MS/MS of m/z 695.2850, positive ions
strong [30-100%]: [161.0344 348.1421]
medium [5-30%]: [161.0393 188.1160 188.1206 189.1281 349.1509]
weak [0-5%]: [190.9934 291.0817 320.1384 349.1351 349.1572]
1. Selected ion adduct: [2M+H]+
2. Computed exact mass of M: 347.1382
3. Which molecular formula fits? C19H17N5O2
4. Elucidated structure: Cc1cc(C)n(-c2ccc(NC(=O)c3cc(-c4ccco4)[nH]n3)cc2)n1
5. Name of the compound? N-[4-(3,5-dimethyl-1H-pyrazol-1-yl)phenyl]-5-(furan-2-yl)-1H-pyrazole-3-carboxamide
6. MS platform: Bruker timsTOF Pro 2
7. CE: 60 eV
8. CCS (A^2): 278.2
